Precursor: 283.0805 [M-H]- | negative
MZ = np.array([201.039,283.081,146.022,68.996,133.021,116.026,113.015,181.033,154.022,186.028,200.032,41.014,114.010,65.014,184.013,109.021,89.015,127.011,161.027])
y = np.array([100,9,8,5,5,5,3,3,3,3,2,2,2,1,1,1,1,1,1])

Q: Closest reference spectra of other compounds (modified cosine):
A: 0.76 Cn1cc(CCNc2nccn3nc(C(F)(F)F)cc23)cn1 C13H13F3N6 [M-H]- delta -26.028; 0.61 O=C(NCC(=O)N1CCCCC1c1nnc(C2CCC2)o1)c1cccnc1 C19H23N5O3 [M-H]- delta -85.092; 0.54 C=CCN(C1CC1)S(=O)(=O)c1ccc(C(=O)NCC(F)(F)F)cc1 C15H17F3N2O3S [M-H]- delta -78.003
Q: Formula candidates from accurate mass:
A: C12H11F3N4O (-2.5 ppm), C9H12N6O5 (+3.0 ppm), C9H20N2O4S2 (+4.7 ppm); 17 CHNOPSFCl formulas within 5 ppm
Q: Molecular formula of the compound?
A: C12H11F3N4O
Q: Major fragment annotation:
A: 201.039 C7H4F3N4-; 116.026 C6H2N3-; 68.996 CF3-
Q: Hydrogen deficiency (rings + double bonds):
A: 8
Q: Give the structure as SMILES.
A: CC1CC1C(=O)Nc1n[nH]c2nc(C(F)(F)F)ccc12
Q: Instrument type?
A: Orbitrap ID-X, MSn scans merged into one pseudo-MS2
Q: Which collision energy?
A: stepped or merged NCE 20/30/40/60
